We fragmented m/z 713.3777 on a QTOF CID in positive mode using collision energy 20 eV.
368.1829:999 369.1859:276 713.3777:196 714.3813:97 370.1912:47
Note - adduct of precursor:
[2M+Na]+
Neutral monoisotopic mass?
345.1940
Molecular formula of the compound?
C20H27NO4
Exercise: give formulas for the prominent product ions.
368.1829 C20H27NNaO4+
